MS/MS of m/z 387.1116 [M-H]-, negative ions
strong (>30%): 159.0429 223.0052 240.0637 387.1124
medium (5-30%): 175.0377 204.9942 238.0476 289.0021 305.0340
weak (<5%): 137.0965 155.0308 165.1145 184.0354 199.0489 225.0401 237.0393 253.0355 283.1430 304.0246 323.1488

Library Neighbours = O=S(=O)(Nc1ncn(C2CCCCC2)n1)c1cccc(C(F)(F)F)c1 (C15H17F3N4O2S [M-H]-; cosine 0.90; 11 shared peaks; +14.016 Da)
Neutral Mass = 388.1181
Formula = C16H19F3N4O2S
Fragments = 305.0340 C10H8F3N4O2S-, 289.0021 C9H4F3N4O2S-, 223.0052 C8H6F3O2S-, 204.9942 C8H4F3OS-, 159.0429 C8H6F3-
Smiles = Cc1cc(C(F)(F)F)ccc1S(=O)(=O)Nc1ncn(C2CCCCC2)n1
Instrument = Bruker timsTOF Pro 2
Collision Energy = 40 eV
Ccs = 184.5
